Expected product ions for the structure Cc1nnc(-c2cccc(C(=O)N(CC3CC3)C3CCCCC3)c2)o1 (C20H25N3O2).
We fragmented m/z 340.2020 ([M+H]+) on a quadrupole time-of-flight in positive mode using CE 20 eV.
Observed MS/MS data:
(187.051 | 363)[C10H7N2O2+] (204.077 | 136)[C10H10N3O2+] (258.124 | 1000)[C14H16N3O2+] (286.155 | 69)[C16H20N3O2+] (340.202 | 431)[C20H26N3O2+]
